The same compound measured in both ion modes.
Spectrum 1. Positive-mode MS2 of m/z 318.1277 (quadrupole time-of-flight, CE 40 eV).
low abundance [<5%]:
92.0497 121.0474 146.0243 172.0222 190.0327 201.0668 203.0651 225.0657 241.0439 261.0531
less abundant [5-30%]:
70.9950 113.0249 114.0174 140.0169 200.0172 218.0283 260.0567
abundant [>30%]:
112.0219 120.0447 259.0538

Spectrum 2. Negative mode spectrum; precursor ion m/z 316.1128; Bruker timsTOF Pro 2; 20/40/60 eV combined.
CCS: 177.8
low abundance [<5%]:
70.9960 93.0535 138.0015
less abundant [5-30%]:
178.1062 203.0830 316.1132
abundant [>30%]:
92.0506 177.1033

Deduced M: 317.1204 from 318.1277 as [M+H]+; 317.1201 from 316.1128 as [M-H]-.
- Deduce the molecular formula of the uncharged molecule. C16H19N3O2S
- Which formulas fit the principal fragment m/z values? from the [M+H]+ precursor, 259.0538 C13H11N2O2S+, 200.0172 C11H6NOS+, 140.0169 C6H6NOS+, 120.0447 C7H6NO+, 112.0219 C5H6NS+
- Annotation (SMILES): C(C(=O)Nc1ccccc1C(=O)NCCC)c1csc(C)n1
